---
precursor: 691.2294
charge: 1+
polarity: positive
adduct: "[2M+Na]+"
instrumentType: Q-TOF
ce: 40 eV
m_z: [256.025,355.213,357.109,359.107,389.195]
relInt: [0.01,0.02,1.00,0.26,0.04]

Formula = C16H19ClN4O2
Precursor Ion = C32H38Cl2N8NaO4+
Fragments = 357.109 C16H19ClN4NaO2+
